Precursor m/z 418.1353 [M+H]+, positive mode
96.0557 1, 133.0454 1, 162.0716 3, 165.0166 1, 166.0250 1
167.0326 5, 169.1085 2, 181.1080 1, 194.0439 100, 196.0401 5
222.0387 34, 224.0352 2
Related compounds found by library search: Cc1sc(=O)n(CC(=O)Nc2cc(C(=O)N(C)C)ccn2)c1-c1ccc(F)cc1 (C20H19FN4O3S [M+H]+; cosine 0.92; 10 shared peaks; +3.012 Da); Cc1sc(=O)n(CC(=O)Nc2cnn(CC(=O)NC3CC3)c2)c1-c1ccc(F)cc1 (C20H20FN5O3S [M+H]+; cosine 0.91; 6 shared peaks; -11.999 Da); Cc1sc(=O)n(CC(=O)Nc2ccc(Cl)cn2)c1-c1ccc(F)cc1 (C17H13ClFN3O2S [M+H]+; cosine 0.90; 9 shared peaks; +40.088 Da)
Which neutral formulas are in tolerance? C14H24ClN9S2 (-1.0 ppm), C19H20FN5O3S (+2.2 ppm), C15H20FN5O8 (-3.8 ppm); 175 CHNOPSFCl formulas within 10 ppm
Empirical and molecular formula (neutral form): C19H20FN5O3S
2D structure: Cc1sc(=O)n(CC(=O)Nc2ccn(CC(=O)N(C)C)n2)c1-c1ccc(F)cc1
Instrument: Bruker timsTOF Pro 2
Energy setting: 40 eV
Collision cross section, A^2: 203.5
